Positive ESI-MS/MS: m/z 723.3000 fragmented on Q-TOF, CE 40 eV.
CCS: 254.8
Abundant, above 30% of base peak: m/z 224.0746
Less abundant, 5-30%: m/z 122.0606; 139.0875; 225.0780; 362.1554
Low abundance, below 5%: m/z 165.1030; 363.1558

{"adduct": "[2M+H]+", "formula": "C18H23N3O3S", "fragments": "224.0746 C11H14NO2S+; 139.0875 C7H11N2O+; 122.0606 C7H8NO+", "smiles": "Cc1c(C(=O)NC(C)c2ccc(N3CCCS3(=O)=O)cc2)ccn1C"}
